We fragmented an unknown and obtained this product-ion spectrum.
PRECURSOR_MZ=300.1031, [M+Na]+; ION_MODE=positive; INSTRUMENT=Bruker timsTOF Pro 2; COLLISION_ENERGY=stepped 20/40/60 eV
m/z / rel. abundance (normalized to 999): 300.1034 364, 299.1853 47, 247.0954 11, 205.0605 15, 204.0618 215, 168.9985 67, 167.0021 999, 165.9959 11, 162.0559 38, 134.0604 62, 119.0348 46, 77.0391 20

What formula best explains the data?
C15H19NO2S
Structure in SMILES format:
Cc1cc(CS(=O)Cc2ccc(C(C)C)cc2)no1
